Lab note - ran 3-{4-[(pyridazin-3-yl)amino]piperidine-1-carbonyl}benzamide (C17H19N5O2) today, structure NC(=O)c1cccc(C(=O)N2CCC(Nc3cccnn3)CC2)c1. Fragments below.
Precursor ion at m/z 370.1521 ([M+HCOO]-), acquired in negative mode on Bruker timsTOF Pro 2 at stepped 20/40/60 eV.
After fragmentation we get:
<mzs>324.148 326.162 370.152</mzs>
<intensities>1.00 0.11 0.16</intensities>
<ion>"C17H18N5O2-" "C17H20N5O2-" ""</ion>
Collision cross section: 187.1
